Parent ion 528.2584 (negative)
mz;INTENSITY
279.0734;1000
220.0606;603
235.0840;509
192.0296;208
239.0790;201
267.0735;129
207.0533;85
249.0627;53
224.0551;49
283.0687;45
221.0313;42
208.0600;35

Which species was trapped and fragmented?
[M-H]-
Determine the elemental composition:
C29H39NO8
What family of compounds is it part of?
Organic acids and derivatives > Carboxylic acids and derivatives > Amino acids, peptides, and analogues
Moieties:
carboxylic acid; lactam; phenol; methoxy; benzene ring; prenyl
Assigned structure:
COc1cc2c(c(O)c1OCC=C(C)CCC=C(C)CCC=C(C)C)CN(C(CCC(=O)O)C(=O)O)C2=O
Instrument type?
Orbitrap ID-X
Energy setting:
30% (normalized)
